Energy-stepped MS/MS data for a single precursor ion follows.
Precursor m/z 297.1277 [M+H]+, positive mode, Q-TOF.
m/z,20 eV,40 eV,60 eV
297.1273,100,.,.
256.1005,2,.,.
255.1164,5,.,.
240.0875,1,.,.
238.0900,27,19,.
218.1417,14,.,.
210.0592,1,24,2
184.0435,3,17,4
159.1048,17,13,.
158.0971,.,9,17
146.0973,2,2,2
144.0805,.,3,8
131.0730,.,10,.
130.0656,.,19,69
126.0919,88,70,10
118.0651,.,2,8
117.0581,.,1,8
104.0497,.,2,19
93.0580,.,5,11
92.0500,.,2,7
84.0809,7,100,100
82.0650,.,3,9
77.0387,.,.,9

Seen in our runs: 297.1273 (C14H21N2O3S+) tops the low-energy scan, 84.0809 (C5H10N+) tops the high-energy scan.
Fragments: 238.0900 C12H16NO2S+; 218.1417 C13H18N2O+; 210.0592 C10H12NO2S+; 184.0435 C8H10NO2S+; 159.1048 C11H13N+; 158.0971 C11H12N+; 130.0656 C9H8N+; 126.0919 C7H12NO+
Formula: C14H20N2O3S
Smiles: CC(=O)NC1CCCN(c2ccccc2S(C)(=O)=O)C1
Name: N-[1-(2-methanesulfonylphenyl)piperidin-3-yl]acetamide
